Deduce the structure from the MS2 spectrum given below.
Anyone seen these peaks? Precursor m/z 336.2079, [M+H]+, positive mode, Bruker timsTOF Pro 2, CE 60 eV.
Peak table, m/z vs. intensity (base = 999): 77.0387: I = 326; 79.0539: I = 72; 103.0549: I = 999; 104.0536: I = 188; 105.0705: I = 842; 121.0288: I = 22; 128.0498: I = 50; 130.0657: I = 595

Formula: C21H25N3O
Name: 2-{[1-(4-cyanophenyl)ethyl](ethyl)amino}-N-(2-phenylethyl)acetamide
Smiles: CCN(CC(=O)NCCc1ccccc1)C(C)c1ccc(C#N)cc1
